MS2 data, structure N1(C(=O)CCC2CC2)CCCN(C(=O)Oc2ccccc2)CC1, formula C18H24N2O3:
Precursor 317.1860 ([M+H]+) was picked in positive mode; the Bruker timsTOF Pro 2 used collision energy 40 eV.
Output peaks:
223.144 ... 5
221.129 ... 6
127.087 ... 100
99.092 ... 33
99.055 ... 24
98.084 ... 3
84.081 ... 7
82.065 ... 2
69.070 ... 7
